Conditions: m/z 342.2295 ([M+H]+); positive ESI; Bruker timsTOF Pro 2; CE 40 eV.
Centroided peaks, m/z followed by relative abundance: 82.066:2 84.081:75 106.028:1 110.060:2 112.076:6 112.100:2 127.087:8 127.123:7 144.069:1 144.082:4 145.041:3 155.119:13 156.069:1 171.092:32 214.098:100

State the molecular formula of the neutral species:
C19H27N5O
Annotated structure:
c1cncn1-c1cccc(C(C)NC(=O)N2CCCC(N(C)C)C2)c1
